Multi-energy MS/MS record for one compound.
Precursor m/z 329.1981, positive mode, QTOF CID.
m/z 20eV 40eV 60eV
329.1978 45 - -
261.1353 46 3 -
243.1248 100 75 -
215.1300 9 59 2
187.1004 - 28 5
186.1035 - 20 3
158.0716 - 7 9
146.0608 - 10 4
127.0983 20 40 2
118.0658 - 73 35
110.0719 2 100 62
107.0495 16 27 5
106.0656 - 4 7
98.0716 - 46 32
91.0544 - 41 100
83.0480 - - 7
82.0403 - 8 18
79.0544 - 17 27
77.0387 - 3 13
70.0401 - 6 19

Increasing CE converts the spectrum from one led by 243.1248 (C13H15N4O+) to one led by 91.0544 (C7H7+).
{"adduct": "[M+H]+", "fragments": "261.1353 C13H17N4O2+; 243.1248 C13H15N4O+; 215.1300 C12H15N4+; 187.1004 C10H11N4+; 146.0608 C9H8NO+; 127.0983 C5H11N4+; 118.0658 C8H8N+; 110.0719 C5H8N3+", "formula": "C18H24N4O2", "smiles": "CCn1cnnc1CNC(=O)C(OC1CCCC1)c1ccccc1"}
